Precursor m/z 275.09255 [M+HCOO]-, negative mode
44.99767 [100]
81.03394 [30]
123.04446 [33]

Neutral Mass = 230.0943
Formula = C14H14O3
Precursor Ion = C15H15O5-
Fragments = 123.04446 C7H7O2-; 81.03394 C5H5O-
Rdbe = 8
Np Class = Shikimates and Phenylpropanoids > Stilbenoids > Monomeric stilbenes
Groups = phenol, benzene ring
Name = Dihydroresveratrol
Smiles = Oc1ccc(CCc2cc(O)cc(O)c2)cc1
Instrument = Orbitrap ID-X
Collision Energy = NCE 60
